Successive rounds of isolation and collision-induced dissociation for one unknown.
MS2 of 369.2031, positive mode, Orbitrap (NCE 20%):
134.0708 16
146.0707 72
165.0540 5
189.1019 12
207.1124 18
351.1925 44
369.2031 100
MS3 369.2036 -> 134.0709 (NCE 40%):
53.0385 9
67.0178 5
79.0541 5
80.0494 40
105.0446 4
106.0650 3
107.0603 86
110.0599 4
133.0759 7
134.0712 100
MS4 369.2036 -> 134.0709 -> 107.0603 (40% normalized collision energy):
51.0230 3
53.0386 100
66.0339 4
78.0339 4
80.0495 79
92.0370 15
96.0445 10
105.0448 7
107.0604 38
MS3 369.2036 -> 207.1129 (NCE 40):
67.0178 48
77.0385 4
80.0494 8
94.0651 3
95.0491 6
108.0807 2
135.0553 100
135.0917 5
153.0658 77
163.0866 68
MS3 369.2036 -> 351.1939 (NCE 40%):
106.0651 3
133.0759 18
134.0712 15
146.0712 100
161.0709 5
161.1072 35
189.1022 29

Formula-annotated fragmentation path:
C19H25N6O2+ -(C12H17N3O2)-> C7H8N3+ -(CHN)-> C6H7N2+
C19H25N6O2+ -(C8H10N4)-> C11H15N2O2+
C19H25N6O2+ -(H2O)-> C19H23N6O+
ADDUCT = [M+H]+
FORMULA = C19H24N6O2
SMILES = CCn1nc2c(c1C(=O)NCc1nnc3ccc(C)cn13)CC(C)OC2C
